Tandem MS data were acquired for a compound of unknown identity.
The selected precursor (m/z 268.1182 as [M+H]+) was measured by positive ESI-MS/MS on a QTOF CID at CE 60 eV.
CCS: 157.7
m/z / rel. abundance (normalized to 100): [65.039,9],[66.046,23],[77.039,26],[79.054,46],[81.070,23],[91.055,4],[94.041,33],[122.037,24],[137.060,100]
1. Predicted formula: C13H17NO5
2. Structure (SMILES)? CCc1cc(C)c(C(=O)N2CCOC(C(=O)O)C2)o1
